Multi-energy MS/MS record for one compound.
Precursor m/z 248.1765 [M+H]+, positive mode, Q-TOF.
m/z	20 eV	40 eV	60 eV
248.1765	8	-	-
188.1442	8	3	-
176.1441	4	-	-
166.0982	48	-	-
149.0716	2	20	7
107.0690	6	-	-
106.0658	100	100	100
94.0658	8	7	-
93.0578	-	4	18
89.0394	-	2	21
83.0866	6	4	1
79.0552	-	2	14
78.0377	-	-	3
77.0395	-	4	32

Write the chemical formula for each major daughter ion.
166.0982 C8H12N3O+, 149.0716 C8H9N2O+, 106.0658 C7H8N+, 93.0578 C6H7N+, 89.0394 C7H5+, 79.0552 C6H7+, 77.0395 C6H5+
What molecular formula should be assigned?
C14H21N3O
Write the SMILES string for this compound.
NC(=O)NCc1ccc(NC2CCCCC2)cc1
